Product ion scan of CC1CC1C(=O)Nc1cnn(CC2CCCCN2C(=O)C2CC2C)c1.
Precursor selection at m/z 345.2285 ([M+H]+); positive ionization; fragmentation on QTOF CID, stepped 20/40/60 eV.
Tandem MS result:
strong (>30%): 180.139 [C11H18NO+]
medium (5-30%): 83.050 [C5H7O+] 98.097 [C6H12N+] 345.229 [C19H29N4O2+]
weak (<5%): 263.187 [C14H23N4O+]
